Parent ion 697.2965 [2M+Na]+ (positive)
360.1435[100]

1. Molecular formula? C18H19N5O2
2. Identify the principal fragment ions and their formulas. 360.1435 C18H19N5NaO2+
3. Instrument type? Bruker timsTOF Pro 2
4. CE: stepped 20/40/60 eV
5. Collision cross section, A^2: 251.0
